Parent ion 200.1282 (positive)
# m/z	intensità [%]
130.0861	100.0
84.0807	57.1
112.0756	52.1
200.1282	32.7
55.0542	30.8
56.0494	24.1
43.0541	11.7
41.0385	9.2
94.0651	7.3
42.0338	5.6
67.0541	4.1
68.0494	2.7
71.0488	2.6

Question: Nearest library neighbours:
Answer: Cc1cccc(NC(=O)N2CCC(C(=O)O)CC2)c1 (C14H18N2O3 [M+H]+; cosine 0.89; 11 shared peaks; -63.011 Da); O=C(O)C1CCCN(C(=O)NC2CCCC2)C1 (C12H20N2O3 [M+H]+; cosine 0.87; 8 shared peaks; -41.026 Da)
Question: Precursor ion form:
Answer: [M+H]+
Question: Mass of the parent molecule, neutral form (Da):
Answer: 199.1208
Question: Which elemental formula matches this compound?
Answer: C10H17NO3
Question: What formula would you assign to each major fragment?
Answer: 130.0861 C6H12NO2+; 112.0756 C6H10NO+; 84.0807 C5H10N+; 56.0494 C3H6N+; 55.0542 C4H7+
Question: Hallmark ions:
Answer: 84.0807 = tetrahydropyridinium (piperidine type)
Question: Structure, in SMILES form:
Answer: CC(C)C(=O)N1CCC(C(=O)O)CC1
Question: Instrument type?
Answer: Orbitrap ID-X, MSn scans merged into one pseudo-MS2
Question: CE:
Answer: merged NCE 20/30/40/60
